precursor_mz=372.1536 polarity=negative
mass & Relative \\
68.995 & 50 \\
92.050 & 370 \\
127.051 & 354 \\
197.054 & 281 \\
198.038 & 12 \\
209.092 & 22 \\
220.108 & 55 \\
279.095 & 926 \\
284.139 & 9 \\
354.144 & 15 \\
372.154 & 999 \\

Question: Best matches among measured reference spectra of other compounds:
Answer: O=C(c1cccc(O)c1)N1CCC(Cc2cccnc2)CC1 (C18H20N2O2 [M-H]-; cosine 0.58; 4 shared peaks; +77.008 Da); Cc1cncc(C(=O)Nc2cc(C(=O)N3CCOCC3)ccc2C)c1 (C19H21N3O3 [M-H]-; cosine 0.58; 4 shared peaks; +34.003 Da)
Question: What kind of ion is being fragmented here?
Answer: [M-H]-
Question: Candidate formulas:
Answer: C17H22F3N3O3 (-1.2 ppm), C13H29FN3O4PS (+2.2 ppm), C14H23F4N3O4 (-4.3 ppm); 40 CHNOPSFCl formulas within 5 ppm
Question: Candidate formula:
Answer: C17H22F3N3O3
Question: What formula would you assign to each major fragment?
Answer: 127.051 C5H7N2O2-; 92.050 C6H6N-; 68.995 CF3-
Question: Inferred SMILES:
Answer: CC(C)(NC(=O)C(F)(F)F)C(=O)N1CCC(O)(Cc2ccccn2)CC1
Question: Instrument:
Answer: Orbitrap ID-X
Question: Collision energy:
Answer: NCE 20%
